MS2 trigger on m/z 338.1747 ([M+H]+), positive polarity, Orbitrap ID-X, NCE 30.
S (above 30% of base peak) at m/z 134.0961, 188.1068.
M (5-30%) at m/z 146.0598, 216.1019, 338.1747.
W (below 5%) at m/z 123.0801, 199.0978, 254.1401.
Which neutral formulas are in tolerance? C11H21F2N7O3 (+0.1 ppm), C21H23NO3 (-1.1 ppm), C16H32ClNS2 (+2.8 ppm); 20 CHNOPSFCl formulas within 5 ppm. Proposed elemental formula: C21H23NO3. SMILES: c1c(OC(=O)C2CC(=O)N(c3ccc(C)c(C)c3)C2)ccc(C)c1C.
